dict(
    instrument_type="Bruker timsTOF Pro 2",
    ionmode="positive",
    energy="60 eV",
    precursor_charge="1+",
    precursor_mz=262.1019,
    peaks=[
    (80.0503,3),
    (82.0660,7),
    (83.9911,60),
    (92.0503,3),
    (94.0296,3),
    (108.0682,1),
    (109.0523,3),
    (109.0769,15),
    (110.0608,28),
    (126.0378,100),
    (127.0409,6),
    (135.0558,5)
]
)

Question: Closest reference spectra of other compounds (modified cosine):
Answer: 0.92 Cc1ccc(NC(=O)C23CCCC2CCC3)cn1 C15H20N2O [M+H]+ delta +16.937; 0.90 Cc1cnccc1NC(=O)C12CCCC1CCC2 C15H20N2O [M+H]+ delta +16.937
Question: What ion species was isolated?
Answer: [M+H]+
Question: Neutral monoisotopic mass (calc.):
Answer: 261.0936
Question: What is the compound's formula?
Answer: C13H15N3OS
Question: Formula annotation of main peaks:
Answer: 126.0378 C6H8NS+, 109.0769 C6H9N2+, 83.9911 C3H2NS+
Question: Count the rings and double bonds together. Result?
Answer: 8
Question: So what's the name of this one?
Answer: N-(2-methylpyridin-4-yl)-2-propyl-1,3-thiazole-5-carboxamide
Question: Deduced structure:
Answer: CCCc1ncc(C(=O)Nc2ccnc(C)c2)s1
